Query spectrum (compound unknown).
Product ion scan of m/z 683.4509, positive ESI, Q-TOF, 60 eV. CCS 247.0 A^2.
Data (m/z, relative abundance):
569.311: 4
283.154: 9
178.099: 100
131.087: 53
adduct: [2M+H]+
formula: C19H27N5O
smiles: CC(C)Nc1cccc(CNC(=O)N2CCCc3c(cnn3C)C2)c1
